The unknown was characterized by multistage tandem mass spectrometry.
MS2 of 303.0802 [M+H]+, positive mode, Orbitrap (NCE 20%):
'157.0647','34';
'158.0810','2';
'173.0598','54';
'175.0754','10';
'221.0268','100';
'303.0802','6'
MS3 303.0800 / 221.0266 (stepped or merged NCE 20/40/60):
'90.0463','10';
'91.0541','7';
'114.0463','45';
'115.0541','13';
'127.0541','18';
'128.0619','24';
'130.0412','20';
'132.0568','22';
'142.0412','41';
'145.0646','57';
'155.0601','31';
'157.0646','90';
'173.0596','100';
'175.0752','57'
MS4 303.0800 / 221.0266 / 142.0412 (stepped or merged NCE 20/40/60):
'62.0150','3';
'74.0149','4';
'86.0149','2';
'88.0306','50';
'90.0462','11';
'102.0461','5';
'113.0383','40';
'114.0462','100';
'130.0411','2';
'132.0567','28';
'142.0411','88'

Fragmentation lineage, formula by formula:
C15H15N2O3S+, minus C4H6N2 gives C11H9O3S+, minus CH3O2S gives C10H6O+
Proposed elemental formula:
C15H14N2O3S
Assigned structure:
COc1ccc(S(=O)(=O)n2cnc(C)c2)c2ccccc12
